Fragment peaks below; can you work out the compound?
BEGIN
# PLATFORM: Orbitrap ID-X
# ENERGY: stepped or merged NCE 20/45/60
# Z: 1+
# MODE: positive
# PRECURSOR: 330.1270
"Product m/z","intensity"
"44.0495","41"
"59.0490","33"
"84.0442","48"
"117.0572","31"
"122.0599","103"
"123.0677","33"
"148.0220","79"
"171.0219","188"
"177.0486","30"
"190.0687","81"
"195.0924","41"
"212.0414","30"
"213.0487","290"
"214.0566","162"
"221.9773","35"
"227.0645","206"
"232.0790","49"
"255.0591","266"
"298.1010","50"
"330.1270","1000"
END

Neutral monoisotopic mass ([M+H]+): 330.1270 - 1.0073 = 329.1197 Da
There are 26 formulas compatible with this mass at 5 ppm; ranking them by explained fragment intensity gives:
C17H19N3O2S -0.2 ppm, 98%
C10H16FN9OS +4.5 ppm, 98%
C8H21FN7O2PS -0.6 ppm, 92%
C11H18F3N3O5 -0.4 ppm, 88%
C16H21ClFNO3 +1.0 ppm, 82%
Rather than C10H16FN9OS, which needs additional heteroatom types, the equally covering C17H19N3O2S is selected (-0.2 ppm, RDBE 10).
Fragments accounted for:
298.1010 C16H16N3OS+, loss of methanol (CH4O)
255.0591 C14H11N2OS+, loss of C3H9NO
227.0645 C13H11N2S+, loss of C4H9NO2
214.0566 C12H10N2S+, loss of C5H10NO2
213.0487 C12H9N2S+, loss of C5H11NO2
212.0414 C12H8N2S+, loss of C5H12NO2
84.0442 C4H6NO+, loss of C13H14N2OS
59.0490 C3H7O+, loss of C14H13N3OS
44.0495 C2H6N+, loss of C15H14N2O2S
Fragment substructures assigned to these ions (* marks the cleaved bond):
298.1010 *CCNC(=O)CCc1csc2nc(-c3ccccc3)cn12
255.0591 *C(=O)CCc1csc2nc(-c3ccccc3)cn12
227.0645 *CCc1csc2nc(-c3ccccc3)cn12
214.0566 *Cc1csc2nc(-c3ccccc3)cn12
Result: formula C17H19N3O2S, SMILES COCCNC(=O)CCc1csc2nc(-c3ccccc3)cn12
